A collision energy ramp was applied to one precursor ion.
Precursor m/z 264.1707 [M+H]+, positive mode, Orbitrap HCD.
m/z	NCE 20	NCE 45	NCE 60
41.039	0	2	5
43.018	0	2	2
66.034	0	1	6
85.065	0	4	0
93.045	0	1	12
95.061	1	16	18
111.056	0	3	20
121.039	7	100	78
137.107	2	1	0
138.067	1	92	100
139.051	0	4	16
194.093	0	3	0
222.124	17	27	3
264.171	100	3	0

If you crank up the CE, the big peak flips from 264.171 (C14H22N3O2+) to 138.067 (C6H8N3O+).
{"fragments": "222.124 C11H16N3O2+, 138.067 C6H8N3O+, 121.039 C6H5N2O+, 95.061 C5H7N2+, 93.045 C5H5N2+", "formula": "C14H21N3O2", "smiles": "CC(C)Nc1ccc(C(=O)NC2(C)CCOC2)cn1"}
